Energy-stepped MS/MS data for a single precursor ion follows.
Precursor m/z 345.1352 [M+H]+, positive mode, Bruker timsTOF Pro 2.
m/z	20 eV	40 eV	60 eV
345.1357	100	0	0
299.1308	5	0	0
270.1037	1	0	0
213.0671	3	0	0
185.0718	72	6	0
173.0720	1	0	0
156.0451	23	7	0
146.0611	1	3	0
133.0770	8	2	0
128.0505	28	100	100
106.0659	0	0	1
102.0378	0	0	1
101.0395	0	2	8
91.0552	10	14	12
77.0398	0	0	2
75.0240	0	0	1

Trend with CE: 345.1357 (C20H17N4O2+) dominant early, 128.0505 (C9H6N+) dominant late.
From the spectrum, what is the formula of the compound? C20H16N4O2. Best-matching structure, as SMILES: O=C(NCc1nc(Cc2ccccc2)no1)c1ccc2ccccc2n1.
